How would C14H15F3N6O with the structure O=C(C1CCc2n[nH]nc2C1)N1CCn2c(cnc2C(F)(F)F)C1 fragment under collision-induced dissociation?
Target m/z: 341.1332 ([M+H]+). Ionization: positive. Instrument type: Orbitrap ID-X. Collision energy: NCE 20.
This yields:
94.0650/29
96.0806/73
124.0756/32
192.0743/53
218.0540/21
313.1274/94
321.1274/35
341.1332/100
